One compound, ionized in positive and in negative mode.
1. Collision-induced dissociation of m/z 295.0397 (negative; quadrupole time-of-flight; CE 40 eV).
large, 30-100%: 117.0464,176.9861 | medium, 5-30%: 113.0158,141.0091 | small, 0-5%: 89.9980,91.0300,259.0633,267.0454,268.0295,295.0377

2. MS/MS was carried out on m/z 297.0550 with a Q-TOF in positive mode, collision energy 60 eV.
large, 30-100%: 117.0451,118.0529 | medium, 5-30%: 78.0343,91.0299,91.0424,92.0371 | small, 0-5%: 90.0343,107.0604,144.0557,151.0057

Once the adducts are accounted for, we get 296.0470 from 295.0397 as [M-H]-; 296.0477 from 297.0550 as [M+H]+.
1. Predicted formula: C15H9ClN4O
2. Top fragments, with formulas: from the [M-H]- precursor, 176.9861 C8H2ClN2O-, 141.0091 C8HN2O-, 117.0464 C7H5N2-, 113.0158 C6H6Cl-
3. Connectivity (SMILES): N#Cc1cc(NC(=O)c2ccc3nccn3c2)ccc1Cl
4. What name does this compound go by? N-(4-chloro-3-cyanophenyl)imidazo[1,2-a]pyridine-6-carboxamide
